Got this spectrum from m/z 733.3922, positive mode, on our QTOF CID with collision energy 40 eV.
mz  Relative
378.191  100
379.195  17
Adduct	[2M+Na]+
Formula	C19H25N5O2
Fragments	378.191 C19H25N5NaO2+
